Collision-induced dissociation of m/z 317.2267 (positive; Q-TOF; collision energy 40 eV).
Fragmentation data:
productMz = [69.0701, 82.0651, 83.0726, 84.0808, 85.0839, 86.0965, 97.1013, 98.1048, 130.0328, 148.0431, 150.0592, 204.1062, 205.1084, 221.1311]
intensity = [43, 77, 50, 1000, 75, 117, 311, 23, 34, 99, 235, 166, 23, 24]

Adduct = [M+H]+
Formula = C16H32N2O2S
Smiles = CC(C)CS(=O)(=O)N1CCC(NC(C)C2CCCC2)CC1
Name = N-(1-cyclopentylethyl)-1-(2-methylpropanesulfonyl)piperidin-4-amine
